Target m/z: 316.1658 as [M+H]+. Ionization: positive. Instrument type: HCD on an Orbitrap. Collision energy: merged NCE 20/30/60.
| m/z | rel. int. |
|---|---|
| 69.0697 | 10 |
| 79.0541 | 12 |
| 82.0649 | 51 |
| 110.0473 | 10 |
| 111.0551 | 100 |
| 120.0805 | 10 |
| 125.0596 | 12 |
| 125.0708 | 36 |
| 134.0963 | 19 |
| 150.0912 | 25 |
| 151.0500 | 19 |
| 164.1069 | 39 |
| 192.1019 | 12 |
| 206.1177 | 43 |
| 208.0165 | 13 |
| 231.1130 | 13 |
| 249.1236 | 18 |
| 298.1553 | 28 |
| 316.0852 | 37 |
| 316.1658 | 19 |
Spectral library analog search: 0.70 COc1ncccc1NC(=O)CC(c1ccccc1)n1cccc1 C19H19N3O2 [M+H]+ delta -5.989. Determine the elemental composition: C17H21N3O3. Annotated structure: COc1ncccc1NC(=O)CC1(n2cccc2)CCOCC1. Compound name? EiM08-38832.
